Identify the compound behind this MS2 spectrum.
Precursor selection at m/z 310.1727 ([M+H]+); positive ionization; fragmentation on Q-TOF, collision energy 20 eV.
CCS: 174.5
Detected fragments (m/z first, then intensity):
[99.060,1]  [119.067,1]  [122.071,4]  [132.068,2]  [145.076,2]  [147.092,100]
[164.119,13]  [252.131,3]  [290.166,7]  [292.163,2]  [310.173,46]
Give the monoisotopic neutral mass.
309.1653
Any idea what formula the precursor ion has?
C16H22F2N3O+
Which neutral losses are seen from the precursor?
FH (hydrogen fluoride) to 290.166
Molecular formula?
C16H21F2N3O
Which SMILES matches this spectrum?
Cc1ccnc(C(NC(=O)C2CCC(F)(F)CC2)C2CC2)n1
What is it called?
N-[cyclopropyl(4-methylpyrimidin-2-yl)methyl]-4,4-difluorocyclohexane-1-carboxamide
